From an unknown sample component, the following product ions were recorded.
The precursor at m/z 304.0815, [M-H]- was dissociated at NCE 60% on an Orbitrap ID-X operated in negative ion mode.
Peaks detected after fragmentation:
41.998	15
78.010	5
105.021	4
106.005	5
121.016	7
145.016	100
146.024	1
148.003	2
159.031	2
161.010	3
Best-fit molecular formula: C15H15NO6
What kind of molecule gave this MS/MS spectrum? Carboxylic acids and derivatives / Amino acids, peptides, and analogues
Functional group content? carboxylic acid, imide, benzene ring
Inferred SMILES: C(C(C)C)C(C(=O)O)N1C(=O)c2ccc(C(=O)O)cc2C1=O
